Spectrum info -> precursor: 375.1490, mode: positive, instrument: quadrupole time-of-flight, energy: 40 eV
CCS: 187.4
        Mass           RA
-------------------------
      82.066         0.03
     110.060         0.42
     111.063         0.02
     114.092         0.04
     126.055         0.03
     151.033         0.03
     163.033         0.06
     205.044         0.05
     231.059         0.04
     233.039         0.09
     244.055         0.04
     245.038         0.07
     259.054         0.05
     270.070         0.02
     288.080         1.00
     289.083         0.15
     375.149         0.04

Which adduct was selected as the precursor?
[M+H]+
What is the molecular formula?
C18H22N4O3S
Annotated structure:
O=C(Nc1ccc2scnc2c1)C1CC(=O)N(CCN2CCOCC2)C1
